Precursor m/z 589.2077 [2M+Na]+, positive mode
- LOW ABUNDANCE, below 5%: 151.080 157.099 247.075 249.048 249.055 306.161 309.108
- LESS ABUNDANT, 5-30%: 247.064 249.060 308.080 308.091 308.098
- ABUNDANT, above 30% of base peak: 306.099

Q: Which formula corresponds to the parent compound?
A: C13H18ClN3O2
Q: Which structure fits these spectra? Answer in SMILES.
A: Cc1ccnc(N2CCCC(O)(CC(N)=O)C2)c1Cl
Q: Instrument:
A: Bruker timsTOF Pro 2
Q: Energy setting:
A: 60 eV
Q: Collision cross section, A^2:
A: 230.4
